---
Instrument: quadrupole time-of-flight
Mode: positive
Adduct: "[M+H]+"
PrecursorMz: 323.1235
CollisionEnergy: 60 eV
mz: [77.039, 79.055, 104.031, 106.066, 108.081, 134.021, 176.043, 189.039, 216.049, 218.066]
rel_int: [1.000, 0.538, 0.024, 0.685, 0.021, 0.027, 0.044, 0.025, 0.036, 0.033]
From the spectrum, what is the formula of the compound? C14H13F3N6. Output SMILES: Cc1ccc(CN(C)c2cc(C(F)(F)F)nc3ncnn23)nc1.
